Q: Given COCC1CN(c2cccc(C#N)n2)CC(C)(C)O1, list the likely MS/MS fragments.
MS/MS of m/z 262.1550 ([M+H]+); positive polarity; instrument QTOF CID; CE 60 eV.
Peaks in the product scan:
76.0184: 25 (C5H2N+)
103.0295: 100 (C6H3N2+)
105.0449: 14 (C6H5N2+)
132.0562: 23 (C7H6N3+)
144.0574: 17 (C8H6N3+)
156.0562: 32 (C9H6N3+)
158.0714: 12 (C9H8N3+)
170.0714: 49 (C10H8N3+)
CCS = 157.0
